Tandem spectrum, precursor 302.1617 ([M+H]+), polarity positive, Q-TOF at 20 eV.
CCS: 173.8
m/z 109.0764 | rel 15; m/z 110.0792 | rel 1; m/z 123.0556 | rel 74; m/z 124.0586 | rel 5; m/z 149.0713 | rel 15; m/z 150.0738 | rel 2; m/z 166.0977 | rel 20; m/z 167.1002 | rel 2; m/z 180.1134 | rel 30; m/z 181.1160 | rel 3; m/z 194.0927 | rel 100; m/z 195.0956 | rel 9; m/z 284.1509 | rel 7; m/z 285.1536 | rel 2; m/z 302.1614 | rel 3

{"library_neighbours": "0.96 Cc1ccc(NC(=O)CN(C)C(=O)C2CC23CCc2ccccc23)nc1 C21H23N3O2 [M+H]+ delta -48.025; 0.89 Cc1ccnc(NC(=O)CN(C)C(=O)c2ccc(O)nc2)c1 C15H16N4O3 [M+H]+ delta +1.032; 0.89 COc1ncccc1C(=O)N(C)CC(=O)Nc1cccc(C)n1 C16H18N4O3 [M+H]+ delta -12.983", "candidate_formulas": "C9H25Cl2N7 (-1.4 ppm), C15H19N5O2 (+1.8 ppm), C8H24FN7S2 (+8.5 ppm); 23 CHNOPSFCl formulas within 10 ppm", "formula": "C15H19N5O2", "smiles": "CCc1[nH]ncc1C(=O)N(C)CC(=O)Nc1cc(C)ccn1"}
